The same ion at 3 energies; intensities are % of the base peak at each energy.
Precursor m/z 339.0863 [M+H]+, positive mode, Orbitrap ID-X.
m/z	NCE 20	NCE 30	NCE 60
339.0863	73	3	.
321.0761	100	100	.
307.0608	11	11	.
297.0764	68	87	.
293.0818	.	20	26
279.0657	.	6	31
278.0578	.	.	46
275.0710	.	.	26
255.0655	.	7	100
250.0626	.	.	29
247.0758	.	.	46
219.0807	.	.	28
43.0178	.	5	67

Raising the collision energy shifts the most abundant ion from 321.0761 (C19H13O5+) to 255.0655 (C15H11O4+).
FRAGMENTS	321.0761 C19H13O5+; 307.0608 C18H11O5+; 297.0764 C17H13O5+; 293.0818 C18H13O4+; 279.0657 C17H11O4+; 278.0578 C17H10O4+; 275.0710 C18H11O3+; 255.0655 C15H11O4+
FORMULA	C19H14O6
CLASS	Phenylpropanoids and polyketides / Angucyclines
NP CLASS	Polyketides > Polycyclic aromatic polyketides
SMILES	c12c(cc(O)c3c1C(=O)c1cccc(O)c1C3=O)CC(C)(O)CC2=O
NAME	Rabelomycin
